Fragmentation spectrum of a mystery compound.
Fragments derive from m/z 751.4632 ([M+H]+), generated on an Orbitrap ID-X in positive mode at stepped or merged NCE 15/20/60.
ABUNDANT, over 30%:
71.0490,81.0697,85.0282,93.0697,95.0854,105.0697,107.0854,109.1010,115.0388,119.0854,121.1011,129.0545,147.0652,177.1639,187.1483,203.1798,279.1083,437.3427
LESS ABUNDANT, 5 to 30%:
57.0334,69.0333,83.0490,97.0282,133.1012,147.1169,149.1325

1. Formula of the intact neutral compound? C41H66O12
2. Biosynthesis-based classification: Terpenoids / Triterpenoids / Lupane triterpenoids
3. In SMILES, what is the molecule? C=C(C)C1CCC2(C(=O)O)CCC3(C)C(CCC4C5(C)CCC(OC6OCC(O)C(O)C6OC6OC(C)C(O)C(O)C6O)C(C)(CO)C5CCC43C)C12
4. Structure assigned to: Pulchinenoside A
